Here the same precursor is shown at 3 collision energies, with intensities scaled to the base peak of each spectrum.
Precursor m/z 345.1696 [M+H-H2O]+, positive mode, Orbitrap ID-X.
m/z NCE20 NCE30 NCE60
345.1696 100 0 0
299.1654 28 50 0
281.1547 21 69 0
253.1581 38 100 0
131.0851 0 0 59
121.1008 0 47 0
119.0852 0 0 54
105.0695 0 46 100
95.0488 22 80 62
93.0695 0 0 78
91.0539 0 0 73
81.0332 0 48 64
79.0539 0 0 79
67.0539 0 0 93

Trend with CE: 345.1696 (C20H25O5+) dominant early, 105.0695 (C8H9+) dominant late.
FRAGMENTS	253.1581 C18H21O+, 131.0851 C10H11+, 121.1008 C9H13+, 119.0852 C9H11+, 105.0695 C8H9+, 95.0488 C6H7O+, 93.0695 C7H9+, 91.0539 C7H7+
FORMULA	C20H26O6
NP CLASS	Terpenoids; Diterpenoids; Colensane and Clerodane diterpenoids
SMILES	CC1CC(O)C23COC(O)C2CCCC3C12CC(c1ccoc1)OC2=O
NAME	Teukotschyn
